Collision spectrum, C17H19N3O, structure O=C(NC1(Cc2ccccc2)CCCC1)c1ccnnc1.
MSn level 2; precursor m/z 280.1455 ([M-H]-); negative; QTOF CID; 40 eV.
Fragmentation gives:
dominant, over 30% at m/z 79.0294 [C4H3N2-].
intermediate, 5 to 30% at m/z 91.0553 [C7H7-]; 188.0815 [C10H10N3O-].
minor, up to 5% at m/z 189.0918 [C10H11N3O-].
CCS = 178.1
